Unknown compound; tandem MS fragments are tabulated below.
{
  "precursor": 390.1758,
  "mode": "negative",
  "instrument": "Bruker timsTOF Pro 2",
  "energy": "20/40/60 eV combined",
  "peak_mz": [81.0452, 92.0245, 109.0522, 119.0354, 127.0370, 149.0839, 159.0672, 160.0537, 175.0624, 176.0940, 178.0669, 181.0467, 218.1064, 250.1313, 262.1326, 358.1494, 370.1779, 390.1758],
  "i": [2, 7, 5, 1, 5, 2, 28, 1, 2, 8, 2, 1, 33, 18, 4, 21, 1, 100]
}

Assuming [M-H]-, subtracting the adduct gives 390.1758 + 1.0073 = 391.1831 Da for the neutral.
Formula: C19H23F2N5O2, +2.8 ppm, RDBE 10 (one of 79 candidates at 10 ppm).
Fragment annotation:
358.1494 C18H18F2N5O-, loss of methanol (CH4O)
250.1313 C11H16N5O2-, loss of C8H6F2
176.0940 C8H10N5-, loss of C11H12F2O2
159.0672 C8H7N4-, loss of C11H15F2NO2
127.0370 C7H5F2-, loss of C12H17N5O2
109.0522 C4H5N4-, loss of C15H17F2NO2
92.0245 C4H2N3-, loss of C15H20F2N2O2
The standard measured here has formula C19H23F2N5O2 and structure COC1CN(c2ccnc(N)n2)CC1NC(=O)CCCc1cc(F)ccc1F.
Stereochemistry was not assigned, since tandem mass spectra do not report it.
